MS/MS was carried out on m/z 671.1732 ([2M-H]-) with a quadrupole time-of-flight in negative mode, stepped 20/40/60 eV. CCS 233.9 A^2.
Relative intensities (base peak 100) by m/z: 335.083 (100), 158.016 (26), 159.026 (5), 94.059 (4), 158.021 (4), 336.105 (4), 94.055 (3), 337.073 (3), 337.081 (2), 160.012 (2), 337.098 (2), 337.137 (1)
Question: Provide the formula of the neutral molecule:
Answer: C14H16N4O4S
Question: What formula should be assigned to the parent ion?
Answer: C28H31N8O8S2-
Question: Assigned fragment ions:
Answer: 94.055 C5H6N2-
Question: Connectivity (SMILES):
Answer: Cc1n[nH]c(C)c1S(=O)(=O)N1CC(C(N)=O)Oc2ccccc21
Question: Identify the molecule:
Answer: 4-[(3,5-dimethyl-1H-pyrazol-4-yl)sulfonyl]-3,4-dihydro-2H-1,4-benzoxazine-2-carboxamide
